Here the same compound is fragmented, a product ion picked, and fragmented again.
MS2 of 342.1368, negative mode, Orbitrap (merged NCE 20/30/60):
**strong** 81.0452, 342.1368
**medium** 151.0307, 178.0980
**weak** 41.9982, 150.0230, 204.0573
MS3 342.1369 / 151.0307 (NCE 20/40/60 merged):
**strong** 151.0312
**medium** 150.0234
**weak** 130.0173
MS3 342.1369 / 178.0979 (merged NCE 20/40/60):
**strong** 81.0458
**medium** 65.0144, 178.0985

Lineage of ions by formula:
C17H17FN5O2-, minus C8H5FN2O gives C9H12N3O-
Ion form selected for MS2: [M-H]-
Deduce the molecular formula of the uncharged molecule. C17H18FN5O2
Structure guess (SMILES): Cn1cc(C(=O)NC2CCN(c3nc4c(F)cccc4o3)CC2)cn1
What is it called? N-[1-(4-fluoro-1,3-benzoxazol-2-yl)piperidin-4-yl]-1-methyl-1H-pyrazole-4-carboxamide
